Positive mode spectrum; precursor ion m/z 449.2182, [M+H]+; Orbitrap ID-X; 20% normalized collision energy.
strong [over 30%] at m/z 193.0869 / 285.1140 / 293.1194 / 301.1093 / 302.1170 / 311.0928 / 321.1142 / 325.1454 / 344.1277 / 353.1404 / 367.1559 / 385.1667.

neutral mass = 448.2097
formula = C24H32O8
fragments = 353.1404 C21H21O5+; 285.1140 C17H17O4+; 193.0869 C11H13O3+
np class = Shikimates and Phenylpropanoids / Lignans / Neolignans
smiles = C=CCC1=CC2(OC)C(=O)C(OC)(OC)C1C1C(OC)(OC)C(=O)C(OC)=CC12CC=C
name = Asatone
